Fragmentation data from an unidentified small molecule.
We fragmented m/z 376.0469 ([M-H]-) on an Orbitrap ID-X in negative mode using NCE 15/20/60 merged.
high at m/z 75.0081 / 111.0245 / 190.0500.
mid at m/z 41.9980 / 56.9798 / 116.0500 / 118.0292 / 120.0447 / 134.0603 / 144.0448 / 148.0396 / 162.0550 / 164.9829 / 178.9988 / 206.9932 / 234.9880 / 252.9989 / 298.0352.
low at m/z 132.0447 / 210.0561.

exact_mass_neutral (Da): 377.0556
Annotated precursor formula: C18H15FNO3S2-
Key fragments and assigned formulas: 190.0500 C10H8NO3-; 164.9829 C8H5S2-; 162.0550 C9H8NO2-
Which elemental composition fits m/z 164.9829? C8H5S2-
Mass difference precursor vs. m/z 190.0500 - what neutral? C8H7FS2
Diagnostic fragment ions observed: 41.9980 = cyanate
Molecular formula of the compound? C18H16FNO3S2
What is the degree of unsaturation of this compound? 11
Groups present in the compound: amide; alcohol; benzene ring; thiophene; aryl fluoride
What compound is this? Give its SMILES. c1(C(O)CNC(=O)COc2ccccc2F)ccc(-c2cccs2)s1
